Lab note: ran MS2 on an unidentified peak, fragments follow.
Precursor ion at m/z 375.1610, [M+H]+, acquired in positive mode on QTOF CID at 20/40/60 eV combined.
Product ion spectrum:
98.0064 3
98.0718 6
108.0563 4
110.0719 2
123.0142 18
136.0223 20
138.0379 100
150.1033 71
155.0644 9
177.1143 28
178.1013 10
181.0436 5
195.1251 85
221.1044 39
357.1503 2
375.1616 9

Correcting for [M+H]+, the parent compound comes out at 375.1610 - 1.0073 = 374.1537 Da.
Exam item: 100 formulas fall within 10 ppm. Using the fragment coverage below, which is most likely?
C14H23FN6O3S +0.2 ppm, 99%
C15H27N4O3PS -1.1 ppm, 99%
C16H27ClN4O2S -1.6 ppm, 99%
C17H22N6O2S +3.3 ppm, 100%
Rather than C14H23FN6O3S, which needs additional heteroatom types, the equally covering C17H22N6O2S is selected (+3.3 ppm, RDBE 10).
Here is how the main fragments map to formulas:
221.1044 C10H13N4O2+, loss of C7H10N2S
195.1251 C9H15N4O+, loss of C8H8N2OS
177.1143 C9H13N4+, loss of C8H10N2O2S
150.1033 C8H12N3+, loss of C9H11N3O2S
138.0379 C7H8NS+, loss of C10H15N5O2
136.0223 C7H6NS+, loss of C10H17N5O2
123.0142 C6H5NS+, loss of C11H18N5O2
All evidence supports C17H22N6O2S with the connectivity Cn1ccc(N2CCCC(NC(=O)NC(c3nccs3)C3CC3)C2=O)n1.
